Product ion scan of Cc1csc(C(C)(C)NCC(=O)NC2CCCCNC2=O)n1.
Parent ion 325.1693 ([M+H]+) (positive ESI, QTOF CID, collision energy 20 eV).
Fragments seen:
# weak
325.170
# medium
129.103, 142.050
# strong
140.053, 226.155, 186.124
Ion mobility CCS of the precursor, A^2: 179.2
